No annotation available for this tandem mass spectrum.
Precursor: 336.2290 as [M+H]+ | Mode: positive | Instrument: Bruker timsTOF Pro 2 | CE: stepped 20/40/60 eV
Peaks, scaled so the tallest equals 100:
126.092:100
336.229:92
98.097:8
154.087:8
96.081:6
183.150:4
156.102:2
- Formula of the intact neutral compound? C18H29N3O3
- Can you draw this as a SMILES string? O=C(NCC1CC1)C1CCCN(C(=O)C2(N3CCOCC3)CC2)C1
